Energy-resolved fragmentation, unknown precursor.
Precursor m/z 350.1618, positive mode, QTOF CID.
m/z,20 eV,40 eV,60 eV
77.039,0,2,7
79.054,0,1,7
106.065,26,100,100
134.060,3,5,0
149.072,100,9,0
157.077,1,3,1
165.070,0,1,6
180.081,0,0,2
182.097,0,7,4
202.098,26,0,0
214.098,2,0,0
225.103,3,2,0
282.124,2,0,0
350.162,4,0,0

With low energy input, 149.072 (C8H9N2O+) is the prominent product ion; with high energy input, 106.065 (C7H8N+) is.
{"adduct": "[M+H]+", "fragments": "202.098 C11H12N3O+, 149.072 C8H9N2O+, 106.065 C7H8N+", "formula": "C19H19N5O2", "smiles": "NC(=O)Nc1ccc(CNC(=O)C(c2ccccc2)n2cccn2)cc1"}
